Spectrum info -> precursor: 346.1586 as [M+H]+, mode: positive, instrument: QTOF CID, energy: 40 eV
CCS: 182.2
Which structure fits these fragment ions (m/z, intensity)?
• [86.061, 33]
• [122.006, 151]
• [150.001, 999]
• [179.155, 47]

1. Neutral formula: C18H23N3O2S
2. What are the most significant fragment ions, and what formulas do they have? 179.155 C11H19N2+; 150.001 C7H4NOS+; 122.006 C6H4NS+; 86.061 C4H8NO+
3. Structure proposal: CC(=O)N1CCN(C(=O)c2cc3[nH]ccc3s2)CC12CCCCC2
